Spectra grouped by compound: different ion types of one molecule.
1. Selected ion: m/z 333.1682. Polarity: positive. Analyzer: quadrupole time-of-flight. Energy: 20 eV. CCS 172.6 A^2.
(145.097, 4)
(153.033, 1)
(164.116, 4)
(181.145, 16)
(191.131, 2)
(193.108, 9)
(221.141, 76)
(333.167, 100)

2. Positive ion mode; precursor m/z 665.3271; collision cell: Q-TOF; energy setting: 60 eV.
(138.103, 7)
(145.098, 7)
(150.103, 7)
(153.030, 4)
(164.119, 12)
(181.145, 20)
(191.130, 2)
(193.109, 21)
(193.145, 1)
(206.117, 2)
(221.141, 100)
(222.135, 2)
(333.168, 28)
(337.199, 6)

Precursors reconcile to 332.1609 from 333.1682 as [M+H]+, 332.1599 from 665.3271 as [2M+H]+.
FORMULA	C15H20N6O3
FRAGMENTS	from the [M+H]+ precursor, 221.141 C11H17N4O+; 193.108 C9H13N4O+; 181.145 C9H17N4+; 164.116 C9H14N3+
SMILES	CC(NC(=O)Cn1[nH]c(=O)ccc1=O)c1nnc2n1CCCCC2
